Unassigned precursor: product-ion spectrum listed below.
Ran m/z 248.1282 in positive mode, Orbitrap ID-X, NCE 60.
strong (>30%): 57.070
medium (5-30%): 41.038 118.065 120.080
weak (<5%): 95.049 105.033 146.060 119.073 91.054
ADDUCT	[M+H]+
FORMULA	C14H17NO3
SMILES	CC(C)(C)C(=O)N1CCc2cc(C(=O)O)ccc21
